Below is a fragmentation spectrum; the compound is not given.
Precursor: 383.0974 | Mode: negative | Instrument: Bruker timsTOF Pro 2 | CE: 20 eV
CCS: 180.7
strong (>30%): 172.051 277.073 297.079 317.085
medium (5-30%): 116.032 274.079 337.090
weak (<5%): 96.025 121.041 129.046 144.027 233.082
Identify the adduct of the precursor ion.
[M+HCOO]-
State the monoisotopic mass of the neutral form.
338.0991
Calculated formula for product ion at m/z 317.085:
C15H11F2N4O2-
What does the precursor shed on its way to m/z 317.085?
CH3FO2
Predicted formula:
C15H13F3N4O2
What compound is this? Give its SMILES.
NC(=O)C1CN(C(=O)c2cnc3ccccc3n2)CC1C(F)(F)F
